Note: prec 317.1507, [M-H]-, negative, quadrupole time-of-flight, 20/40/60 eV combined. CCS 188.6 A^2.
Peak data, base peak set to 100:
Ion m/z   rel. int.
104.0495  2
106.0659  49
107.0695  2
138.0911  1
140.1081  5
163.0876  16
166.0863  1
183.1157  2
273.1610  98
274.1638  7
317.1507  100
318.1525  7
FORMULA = C17H22N2O4
SMILES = Cc1ccc(NC(=O)CN2CCCCCCC2=O)cc1C(=O)O
NAME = 2-methyl-5-[2-(2-oxoazocan-1-yl)acetamido]benzoic acid
